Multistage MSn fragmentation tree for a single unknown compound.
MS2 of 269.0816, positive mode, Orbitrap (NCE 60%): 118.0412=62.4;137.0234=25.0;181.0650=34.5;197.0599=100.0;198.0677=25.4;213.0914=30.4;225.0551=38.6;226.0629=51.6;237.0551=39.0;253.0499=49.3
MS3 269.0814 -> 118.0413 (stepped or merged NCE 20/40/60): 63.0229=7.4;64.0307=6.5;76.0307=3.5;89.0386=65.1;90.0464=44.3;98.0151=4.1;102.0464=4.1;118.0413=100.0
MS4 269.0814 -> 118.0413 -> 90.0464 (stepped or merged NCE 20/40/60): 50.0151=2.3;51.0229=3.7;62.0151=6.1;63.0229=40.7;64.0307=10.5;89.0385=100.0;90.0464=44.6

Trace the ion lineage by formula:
C16H13O4+ -(C8H7O3)-> C8H6O+ -(CO)-> C7H6+
Question: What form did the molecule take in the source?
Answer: [M+H]+
Question: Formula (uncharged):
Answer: C16H12O4
Question: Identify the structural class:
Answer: Phenylpropanoids and polyketides > Isoflavonoids > O-methylated isoflavonoids
Question: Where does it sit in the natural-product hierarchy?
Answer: Shikimates and Phenylpropanoids / Isoflavonoids / Isoflavones
Question: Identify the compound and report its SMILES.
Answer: COc1ccc(-c2coc3cc(O)ccc3c2=O)cc1
Question: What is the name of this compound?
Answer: formononetin
